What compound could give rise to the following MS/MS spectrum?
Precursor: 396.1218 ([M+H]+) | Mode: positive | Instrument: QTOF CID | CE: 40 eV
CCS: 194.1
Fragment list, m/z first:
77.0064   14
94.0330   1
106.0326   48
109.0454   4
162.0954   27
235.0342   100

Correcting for [M+H]+, the parent compound comes out at 396.1218 - 1.0073 = 395.1145 Da.
153 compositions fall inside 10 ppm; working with C18H22FN3O2S2 (+2.0 ppm; RDBE 9).
So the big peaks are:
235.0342 C11H8FN2OS+, loss of C7H15NOS
162.0954 C7H16NOS+, loss of C11H7FN2OS
109.0454 C7H6F+, loss of C11H17N3O2S2; fluorobenzyl
106.0326 C3H8NOS+, loss of C15H15FN2OS
77.0064 C2H5OS+, loss of C16H18FN3OS
Note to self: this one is C1CN(C(=O)Nc2ncc(Cc3ccc(F)cc3)s2)CCC(C)(C)S1=O, C18H22FN3O2S2.
